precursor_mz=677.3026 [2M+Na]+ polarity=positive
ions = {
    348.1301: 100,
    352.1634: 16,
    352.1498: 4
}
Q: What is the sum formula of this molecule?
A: C18H21N3O3
Q: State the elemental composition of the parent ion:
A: C36H42N6NaO6+
Q: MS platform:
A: Bruker timsTOF Pro 2
Q: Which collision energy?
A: stepped 20/40/60 eV
Q: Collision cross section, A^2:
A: 248.0
